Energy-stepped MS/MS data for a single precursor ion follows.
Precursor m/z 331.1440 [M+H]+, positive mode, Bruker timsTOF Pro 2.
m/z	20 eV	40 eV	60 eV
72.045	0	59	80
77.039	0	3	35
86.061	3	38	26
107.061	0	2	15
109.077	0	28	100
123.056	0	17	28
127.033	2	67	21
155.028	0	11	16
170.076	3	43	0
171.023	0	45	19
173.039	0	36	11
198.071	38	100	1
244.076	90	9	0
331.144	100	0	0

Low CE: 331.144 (C13H23N4O4S+) most intense. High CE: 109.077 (C6H9N2+) most intense.
Determine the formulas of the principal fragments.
244.076 C9H14N3O3S+, 198.071 C8H12N3OS+, 173.039 C6H9N2O2S+, 171.023 C6H7N2O2S+, 170.076 C7H12N3S+, 155.028 C6H7N2OS+, 127.033 C5H7N2S+, 109.077 C6H9N2+
Provide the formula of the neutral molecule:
C13H22N4O4S
Which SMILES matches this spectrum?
Cc1nn(CC(=O)N(C)C)c(C)c1S(=O)(=O)N1CCOCC1
Give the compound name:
2-[3,5-dimethyl-4-(morpholine-4-sulfonyl)-1H-pyrazol-1-yl]-N,N-dimethylacetamide
